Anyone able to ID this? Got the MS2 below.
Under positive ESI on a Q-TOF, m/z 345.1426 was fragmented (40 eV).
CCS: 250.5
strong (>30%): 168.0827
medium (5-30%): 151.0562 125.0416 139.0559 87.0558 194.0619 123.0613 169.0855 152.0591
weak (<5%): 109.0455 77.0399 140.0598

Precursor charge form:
[M+H]+
What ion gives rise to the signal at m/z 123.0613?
C5H9F2O+
Seeing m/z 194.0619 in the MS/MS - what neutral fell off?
C9H10FN
Formula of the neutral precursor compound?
C16H19F3N2O3
RDBE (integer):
7
Anyone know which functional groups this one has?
urea, benzene ring, aryl fluoride
Can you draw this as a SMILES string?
O=C(NC1CCC(OC(F)F)C1)N1CCOc2cc(F)ccc2C1
What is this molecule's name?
N-[3-(difluoromethoxy)cyclopentyl]-8-fluoro-2,3,4,5-tetrahydro-1,4-benzoxazepine-4-carboxamide
